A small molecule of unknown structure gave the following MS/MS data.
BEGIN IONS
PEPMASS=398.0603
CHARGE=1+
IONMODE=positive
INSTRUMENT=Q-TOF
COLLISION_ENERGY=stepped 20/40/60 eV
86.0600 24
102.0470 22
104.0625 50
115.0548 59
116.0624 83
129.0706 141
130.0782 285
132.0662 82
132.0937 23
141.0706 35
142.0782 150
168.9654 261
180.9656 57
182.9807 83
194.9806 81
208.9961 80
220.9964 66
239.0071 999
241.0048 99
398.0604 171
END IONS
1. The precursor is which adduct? [M+H]+
2. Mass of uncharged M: 397.0525
3. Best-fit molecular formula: C17H20BrNO5
4. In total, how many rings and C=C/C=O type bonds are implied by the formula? 8
5. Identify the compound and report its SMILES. O=C(O)C1CN(C(=O)C2(c3cccc(Br)c3)CCOCC2)CCO1
